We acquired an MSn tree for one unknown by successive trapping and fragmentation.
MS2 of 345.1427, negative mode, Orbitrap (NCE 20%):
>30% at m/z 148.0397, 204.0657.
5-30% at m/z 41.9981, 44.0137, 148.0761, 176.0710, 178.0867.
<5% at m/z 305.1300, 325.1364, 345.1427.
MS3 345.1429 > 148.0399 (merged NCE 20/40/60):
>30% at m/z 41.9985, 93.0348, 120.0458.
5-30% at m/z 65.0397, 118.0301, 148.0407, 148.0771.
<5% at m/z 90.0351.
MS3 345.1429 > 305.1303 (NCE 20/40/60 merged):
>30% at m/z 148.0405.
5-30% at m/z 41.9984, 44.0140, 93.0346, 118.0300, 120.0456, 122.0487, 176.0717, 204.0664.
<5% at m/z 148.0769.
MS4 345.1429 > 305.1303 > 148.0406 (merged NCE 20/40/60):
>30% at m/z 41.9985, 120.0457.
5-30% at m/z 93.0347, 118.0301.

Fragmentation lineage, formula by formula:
C16H20F3N2O3- -(C8H14F3NO)-> C8H6NO2-
C16H20F3N2O3- -(F2H2)-> C16H18FN2O3- -(C8H12FNO)-> C8H6NO2-
{"adduct": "[M-H]-", "formula": "C16H21F3N2O3", "smiles": "CC(C)C(NC(=O)NC1c2ccccc2OCC1CO)C(F)(F)F"}
